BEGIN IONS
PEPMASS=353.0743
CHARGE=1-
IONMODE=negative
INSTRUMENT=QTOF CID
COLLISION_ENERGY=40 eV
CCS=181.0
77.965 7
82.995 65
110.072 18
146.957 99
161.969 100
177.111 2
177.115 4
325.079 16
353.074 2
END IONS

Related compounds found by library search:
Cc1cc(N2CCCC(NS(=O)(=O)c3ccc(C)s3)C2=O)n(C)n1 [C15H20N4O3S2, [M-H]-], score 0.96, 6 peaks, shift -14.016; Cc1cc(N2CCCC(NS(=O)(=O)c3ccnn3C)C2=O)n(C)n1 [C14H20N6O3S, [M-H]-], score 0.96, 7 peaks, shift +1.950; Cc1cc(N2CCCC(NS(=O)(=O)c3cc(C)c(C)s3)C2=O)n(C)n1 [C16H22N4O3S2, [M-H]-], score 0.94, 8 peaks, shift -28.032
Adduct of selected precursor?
[M-H]-
Candidate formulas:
C14H18N4O3S2 (-1.3 ppm), C11H19N2O9P (-3.5 ppm), C13H23Cl2F3OS (+4.8 ppm), C13H19FO8S (+8.8 ppm); 126 CHNOPSFCl formulas within 10 ppm
Which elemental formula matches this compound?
C14H18N4O3S2
From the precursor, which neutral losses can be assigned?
CO (carbon monoxide) to 325.079
Substructure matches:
lactam, sulfonamide, thiophene, pyrazole
Please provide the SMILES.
c1(N2CCCC(NS(=O)(=O)c3cccs3)C2=O)cc(C)nn1C
Known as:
N-[1-(1,3-dimethyl-1H-pyrazol-5-yl)-2-oxopiperidin-3-yl]thiophene-2-sulfonamide
